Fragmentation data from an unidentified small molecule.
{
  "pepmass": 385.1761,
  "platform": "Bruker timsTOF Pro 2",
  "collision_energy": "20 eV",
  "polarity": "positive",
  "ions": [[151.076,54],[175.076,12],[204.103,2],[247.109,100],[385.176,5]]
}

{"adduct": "[M+H]+", "fragments": "247.109 C13H15N2O3+; 175.076 C11H11O2+; 151.076 C9H11O2+", "formula": "C21H24N2O5", "rdbe": "11", "smiles": "COc1ccc(CN2C(=O)NC3CC2(C)Oc2c(OC)cccc23)c(OC)c1"}
